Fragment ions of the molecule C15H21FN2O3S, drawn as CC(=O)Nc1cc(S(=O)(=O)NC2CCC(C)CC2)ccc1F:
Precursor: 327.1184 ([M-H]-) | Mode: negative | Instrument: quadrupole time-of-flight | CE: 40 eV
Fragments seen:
m=131.038;h=100
m=132.046;h=24
m=195.000;h=22
m=196.008;h=4
m=211.019;h=11
m=285.108;h=3
m=307.112;h=52
CCS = 184.7
